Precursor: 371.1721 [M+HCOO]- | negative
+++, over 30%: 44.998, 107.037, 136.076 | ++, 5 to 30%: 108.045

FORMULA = C18H22N4O2
SMILES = CCOc1cccc(NC(=O)NC2CCN(c3ccccn3)C2)c1
INSTRUMENT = Orbitrap ID-X
COLLISION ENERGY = NCE 60
